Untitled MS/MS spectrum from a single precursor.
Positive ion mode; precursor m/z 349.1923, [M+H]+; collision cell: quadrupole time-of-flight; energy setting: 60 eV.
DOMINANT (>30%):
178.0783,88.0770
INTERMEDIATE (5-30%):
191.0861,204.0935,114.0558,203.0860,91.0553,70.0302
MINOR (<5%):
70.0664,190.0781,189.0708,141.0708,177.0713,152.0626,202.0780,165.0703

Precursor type [M+H]+; M(neutral) = 349.1923 - 1.0073 = 348.1850 Da.
A 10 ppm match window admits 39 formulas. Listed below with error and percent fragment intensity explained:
C22H24N2O2 +3.6 ppm, 75%
C27H24 -8.0 ppm, 71%
C15H21FN8O +8.0 ppm, 64%
m/z 114.0558 unexplained by C27H24; explained by C22H24N2O2 as C5H8NO2+.
Best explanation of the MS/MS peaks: C22H24N2O2 (+3.6 ppm, RDBE 12).
Sub-formulas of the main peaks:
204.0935 C16H12+, loss of C6H13N2O2
203.0860 C16H11+, loss of C6H14N2O2
191.0861 C15H11+, loss of C7H14N2O2
178.0783 C14H10+, loss of C8H15N2O2
114.0558 C5H8NO2+, loss of C17H17N
91.0553 C7H7+, loss of C15H18N2O2; benzyl/tropylium
88.0770 C4H10NO+, loss of C18H15NO
70.0664 C4H8N+, loss of C18H17NO2
70.0302 C3H4NO+, loss of C19H21NO
ID: C1COCCN1C(=O)NCC1CC2c3ccccc3C1c1ccccc12  FORMULA: C22H24N2O2
